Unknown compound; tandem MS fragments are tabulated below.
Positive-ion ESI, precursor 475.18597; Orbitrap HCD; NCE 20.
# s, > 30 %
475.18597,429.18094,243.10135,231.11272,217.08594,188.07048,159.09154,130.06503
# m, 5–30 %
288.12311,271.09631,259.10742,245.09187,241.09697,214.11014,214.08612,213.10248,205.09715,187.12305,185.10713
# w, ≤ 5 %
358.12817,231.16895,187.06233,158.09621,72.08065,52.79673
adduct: [M+H]+
precursor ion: C27H27N2O6+
diagnostic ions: 159.09154 = tryptophan immonium, 130.06503 = indolylmethyl (quinolinium)
formula: C27H26N2O6
name: EiM07-17202
smiles: Cc1cc(OC(C)C(=O)NC(Cc2c[nH]c3ccccc23)C(=O)O)c2c3c(c(=O)oc2c1)CCC3
